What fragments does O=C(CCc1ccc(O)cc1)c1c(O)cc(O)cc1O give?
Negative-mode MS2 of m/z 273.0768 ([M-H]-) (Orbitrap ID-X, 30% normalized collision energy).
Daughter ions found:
81.034=5 C5H5O-
93.034=6 C6H5O-
119.050=12 C8H7O-
123.045=28 C7H7O2-
125.024=9 C6H5O3-
151.004=3 C7H3O4-
167.035=100 C8H7O4-
179.035=7 C9H7O4-
189.056=2
273.077=12 C15H13O5-
